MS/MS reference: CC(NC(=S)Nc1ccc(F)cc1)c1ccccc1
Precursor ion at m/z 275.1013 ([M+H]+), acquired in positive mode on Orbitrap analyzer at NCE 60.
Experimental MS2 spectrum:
**> 30 %** 105.0697
**5–30 %** 79.0540; 96.0368; 103.0540; 112.0556; 154.0120
**≤ 5 %** 77.0384
